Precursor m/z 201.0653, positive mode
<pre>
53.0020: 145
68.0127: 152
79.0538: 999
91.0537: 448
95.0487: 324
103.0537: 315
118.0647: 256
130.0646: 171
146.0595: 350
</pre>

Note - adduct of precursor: [M+H-H2O]+. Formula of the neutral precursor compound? C11H10N2O3. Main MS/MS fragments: 91.0537 C7H7+, 79.0538 C6H7+, 68.0127 C3H2NO+. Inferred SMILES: Cc1ccc(-n2[nH]c(C(=O)O)cc2=O)cc1. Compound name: 1-(4-methylphenyl)-5-oxo-2,5-dihydro-1H-pyrazole-3-carboxylic acid. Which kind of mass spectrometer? Orbitrap ID-X. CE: NCE 45.
